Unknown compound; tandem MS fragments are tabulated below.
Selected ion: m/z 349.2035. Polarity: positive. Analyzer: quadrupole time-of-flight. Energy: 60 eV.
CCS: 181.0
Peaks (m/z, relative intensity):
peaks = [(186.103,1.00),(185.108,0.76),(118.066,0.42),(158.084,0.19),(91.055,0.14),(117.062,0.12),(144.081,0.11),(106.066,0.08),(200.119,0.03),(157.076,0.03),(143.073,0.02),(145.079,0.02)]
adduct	[M+H]+
formula	C21H24N4O
groups	amide, secondary amine, benzene ring, imidazole
smiles	CC(=O)Nc1ccc(CNC(C)c2ccc(-n3ccnc3C)cc2)cc1
